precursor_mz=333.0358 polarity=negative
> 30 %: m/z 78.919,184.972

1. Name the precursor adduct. [M-H]-
2. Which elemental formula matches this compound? C14H15BrN4O
3. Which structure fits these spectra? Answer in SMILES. Cc1cncc(CNC(=O)Nc2ccc(Br)c(C)n2)c1
4. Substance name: 1-(5-bromo-6-methylpyridin-2-yl)-3-[(5-methylpyridin-3-yl)methyl]urea
5. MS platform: Bruker timsTOF Pro 2
6. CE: 40 eV
7. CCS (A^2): 187.9
